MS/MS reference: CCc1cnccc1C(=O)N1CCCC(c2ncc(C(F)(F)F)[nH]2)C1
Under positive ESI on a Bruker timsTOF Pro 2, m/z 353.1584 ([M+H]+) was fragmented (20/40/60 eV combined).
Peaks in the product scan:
77.040 (6), 78.035 (9), 79.055 (5), 93.058 (2), 106.066 (41), 108.082 (3), 116.050 (5), 134.061 (64), 353.160 (100)
